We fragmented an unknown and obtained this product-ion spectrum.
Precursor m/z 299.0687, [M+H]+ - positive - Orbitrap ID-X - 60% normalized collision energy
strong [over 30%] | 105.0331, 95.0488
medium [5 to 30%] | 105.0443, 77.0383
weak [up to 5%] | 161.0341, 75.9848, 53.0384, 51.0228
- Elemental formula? C12H14N2O5S
- Groups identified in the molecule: carboxylic acid; amide; sulfonamide; benzene ring
- Propose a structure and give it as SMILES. O=C(O)CNS(=O)(=O)C1CN(C(=O)c2ccccc2)C1
